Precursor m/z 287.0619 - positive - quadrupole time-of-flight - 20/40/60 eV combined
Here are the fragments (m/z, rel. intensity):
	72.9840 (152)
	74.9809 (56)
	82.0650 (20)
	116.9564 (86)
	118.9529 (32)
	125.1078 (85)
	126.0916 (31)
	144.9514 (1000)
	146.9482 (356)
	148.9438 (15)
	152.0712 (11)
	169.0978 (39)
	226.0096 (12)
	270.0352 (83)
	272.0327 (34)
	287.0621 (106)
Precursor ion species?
[M+H]+
If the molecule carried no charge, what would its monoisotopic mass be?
286.0543
Precursor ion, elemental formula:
C12H16ClN2O2S+
Major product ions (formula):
144.9514 C5H2ClOS+, 125.1078 C7H13N2+, 116.9564 C4H2ClS+
Interpret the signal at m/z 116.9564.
C4H2ClS+
If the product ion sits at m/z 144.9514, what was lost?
C7H14N2O
Formula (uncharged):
C12H15ClN2O2S
Anyone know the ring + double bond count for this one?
6
Substructure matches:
amide; piperidine; thiophene; aryl chloride
Translate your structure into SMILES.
NC(=O)CC1CCN(C(=O)c2ccc(Cl)s2)CC1
